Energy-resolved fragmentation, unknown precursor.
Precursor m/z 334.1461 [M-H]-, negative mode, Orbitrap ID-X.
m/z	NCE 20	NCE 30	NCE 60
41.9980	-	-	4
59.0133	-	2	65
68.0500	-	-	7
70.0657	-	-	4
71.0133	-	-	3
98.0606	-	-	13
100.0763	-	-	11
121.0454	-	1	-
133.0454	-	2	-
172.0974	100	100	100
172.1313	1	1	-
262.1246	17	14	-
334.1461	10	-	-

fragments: 262.1246 C15H17FNO2-; 172.0974 C8H14NO3-; 100.0763 C5H10NO-; 98.0606 C5H8NO-; 59.0133 C2H3O2-
formula: C18H22FNO4
smiles: C(CC(=O)O)N(CC1CCCO1)C(=O)C1CCc2cc(F)ccc21
name: 3-[1-(5-fluoro-2,3-dihydro-1H-inden-1-yl)-N-[(oxolan-2-yl)methyl]formamido]propanoic acid
